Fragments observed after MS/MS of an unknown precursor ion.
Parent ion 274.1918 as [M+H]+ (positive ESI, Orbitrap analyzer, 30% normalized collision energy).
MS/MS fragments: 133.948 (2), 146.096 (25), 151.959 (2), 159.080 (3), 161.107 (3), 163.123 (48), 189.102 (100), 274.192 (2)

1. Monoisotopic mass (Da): 273.1841
2. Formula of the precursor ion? C16H24N3O+
3. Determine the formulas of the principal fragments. 189.102 C11H13N2O+; 163.123 C10H15N2+; 161.107 C10H13N2+; 146.096 C10H12N+
4. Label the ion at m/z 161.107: C10H13N2+
5. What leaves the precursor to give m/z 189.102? C5H11N
6. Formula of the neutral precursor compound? C16H23N3O
7. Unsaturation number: 7
8. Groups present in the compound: urea, pyridine, piperidine
9. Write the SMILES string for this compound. O=C(NC1CCCC1)N1CCC(c2ccccn2)CC1
